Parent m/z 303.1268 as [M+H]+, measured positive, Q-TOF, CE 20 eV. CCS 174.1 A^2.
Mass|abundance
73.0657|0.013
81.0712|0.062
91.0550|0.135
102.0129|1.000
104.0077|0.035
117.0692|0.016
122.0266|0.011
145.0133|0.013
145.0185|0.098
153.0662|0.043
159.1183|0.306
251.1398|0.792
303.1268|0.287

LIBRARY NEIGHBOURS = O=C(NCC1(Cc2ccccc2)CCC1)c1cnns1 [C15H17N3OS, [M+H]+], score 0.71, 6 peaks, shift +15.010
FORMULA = C15H18N4OS
PRECURSOR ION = C15H19N4OS+
FRAGMENTS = 159.1183 C12H15+; 145.0185 C3H5N4OS+; 102.0129 C2H4N3S+; 91.0550 C7H7+; 81.0712 C6H9+
SMILES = C1CCCC1C(NC(=O)Nc1nncs1)c1ccccc1
